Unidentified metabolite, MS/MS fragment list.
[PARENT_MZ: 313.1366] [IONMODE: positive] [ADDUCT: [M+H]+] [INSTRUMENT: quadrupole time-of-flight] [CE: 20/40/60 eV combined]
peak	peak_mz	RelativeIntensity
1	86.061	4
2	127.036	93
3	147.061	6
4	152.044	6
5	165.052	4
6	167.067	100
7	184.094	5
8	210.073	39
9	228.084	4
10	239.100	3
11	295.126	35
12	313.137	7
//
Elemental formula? C15H18F2N2O3
Report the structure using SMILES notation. CC(CNC(=O)N1CCc2c(F)cc(F)cc2C1C)C(=O)O
